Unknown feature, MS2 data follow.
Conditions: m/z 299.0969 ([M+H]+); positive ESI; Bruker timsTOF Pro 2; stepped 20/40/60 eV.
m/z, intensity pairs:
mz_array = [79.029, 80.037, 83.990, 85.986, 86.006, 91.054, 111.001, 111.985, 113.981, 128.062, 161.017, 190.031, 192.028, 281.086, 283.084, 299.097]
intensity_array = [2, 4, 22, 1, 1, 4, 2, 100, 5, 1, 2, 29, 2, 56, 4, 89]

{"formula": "C15H14N4OS", "groups": "amide; benzene ring; pyrazole; thiazole", "smiles": "O=C(Nc1cc(CCc2ccccc2)n[nH]1)c1cscn1"}
